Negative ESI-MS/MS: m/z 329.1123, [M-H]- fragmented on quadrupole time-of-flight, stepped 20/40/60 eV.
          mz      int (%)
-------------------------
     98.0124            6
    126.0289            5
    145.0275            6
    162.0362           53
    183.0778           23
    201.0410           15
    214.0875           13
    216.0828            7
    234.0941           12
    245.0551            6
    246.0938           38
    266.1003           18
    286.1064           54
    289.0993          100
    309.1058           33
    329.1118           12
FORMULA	C15H17F3N2O3
SMILES	NC(=O)CN(C(=O)c1ccc(F)c(C(F)F)c1)C1CCOCC1
